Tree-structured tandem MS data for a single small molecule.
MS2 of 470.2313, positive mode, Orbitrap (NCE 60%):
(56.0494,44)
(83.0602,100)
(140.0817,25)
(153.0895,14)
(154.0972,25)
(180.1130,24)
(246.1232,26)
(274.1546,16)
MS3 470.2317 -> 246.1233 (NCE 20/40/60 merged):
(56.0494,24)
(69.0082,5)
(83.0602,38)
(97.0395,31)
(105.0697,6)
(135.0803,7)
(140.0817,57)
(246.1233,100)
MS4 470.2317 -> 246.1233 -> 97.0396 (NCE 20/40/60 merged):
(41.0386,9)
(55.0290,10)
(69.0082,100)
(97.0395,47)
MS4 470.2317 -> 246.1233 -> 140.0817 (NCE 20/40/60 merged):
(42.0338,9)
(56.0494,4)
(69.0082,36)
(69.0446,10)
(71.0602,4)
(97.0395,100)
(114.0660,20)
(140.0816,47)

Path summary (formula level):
C25H33ClN5O2+ -(C12H17ClN2)-> C13H16N3O2+ -(C9H11NO)-> C4H5N2O+
C25H33ClN5O2+ -(C12H17ClN2)-> C13H16N3O2+ -(C7H6O)-> C6H10N3O+
How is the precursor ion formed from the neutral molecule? [M+H]+
Predicted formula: C25H32ClN5O2
Likely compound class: Organoheterocyclic compounds > Diazinanes > Piperazines
2D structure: CCc1nn(CCCN2CCN(c3cccc(Cl)c3)CC2)c(=O)n1CCOc1ccccc1
Compound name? nefazodone
